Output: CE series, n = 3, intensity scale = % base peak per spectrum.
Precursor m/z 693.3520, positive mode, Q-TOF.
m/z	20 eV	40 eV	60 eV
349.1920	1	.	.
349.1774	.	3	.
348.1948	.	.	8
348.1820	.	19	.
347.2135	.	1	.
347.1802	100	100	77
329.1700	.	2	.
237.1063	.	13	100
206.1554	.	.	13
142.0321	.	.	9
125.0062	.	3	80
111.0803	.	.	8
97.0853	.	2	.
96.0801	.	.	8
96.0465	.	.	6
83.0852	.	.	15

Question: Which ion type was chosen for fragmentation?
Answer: [2M+H]+
Question: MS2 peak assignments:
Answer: 237.1063 C12H17N2OS+; 206.1554 C13H20NO+; 125.0062 C6H5OS+; 83.0852 C6H11+
Question: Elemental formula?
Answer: C19H26N2O2S
Question: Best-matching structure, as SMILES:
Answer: Cc1cc(C(=O)NC2CC3CN(C(=O)CC4CC4(C)C)CC32)cs1
